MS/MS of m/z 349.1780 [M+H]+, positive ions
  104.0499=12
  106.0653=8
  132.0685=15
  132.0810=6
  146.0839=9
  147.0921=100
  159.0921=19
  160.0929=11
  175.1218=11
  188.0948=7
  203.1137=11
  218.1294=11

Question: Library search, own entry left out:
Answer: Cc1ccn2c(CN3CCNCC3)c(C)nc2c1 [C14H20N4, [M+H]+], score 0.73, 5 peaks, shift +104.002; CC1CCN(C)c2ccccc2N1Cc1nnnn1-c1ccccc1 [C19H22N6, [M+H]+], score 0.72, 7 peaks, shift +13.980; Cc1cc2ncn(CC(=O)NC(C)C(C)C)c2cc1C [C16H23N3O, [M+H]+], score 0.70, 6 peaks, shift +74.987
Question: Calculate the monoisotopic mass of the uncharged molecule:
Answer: 348.1699
Question: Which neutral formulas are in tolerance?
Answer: C16H29O6P (+1.6 ppm), C19H20N6O (+2.5 ppm), C23H24O3 (-5.2 ppm); 52 CHNOPSFCl formulas within 10 ppm
Question: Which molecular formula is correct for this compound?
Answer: C19H20N6O
Question: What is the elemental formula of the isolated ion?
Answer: C19H21N6O+
Question: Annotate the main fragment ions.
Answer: 188.0948 C9H10N5+, 175.1218 C11H15N2+, 159.0921 C10H11N2+, 147.0921 C9H11N2+, 146.0839 C9H10N2+, 132.0685 C8H8N2+, 106.0653 C7H8N+, 104.0499 C7H6N+
Question: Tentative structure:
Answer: C(C)(C(=O)N1CCN(C)c2ccccc21)n1nnc(-c2ccccc2)n1
Question: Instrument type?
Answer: Bruker timsTOF Pro 2
Question: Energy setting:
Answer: 40 eV
Question: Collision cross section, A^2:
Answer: 180.3
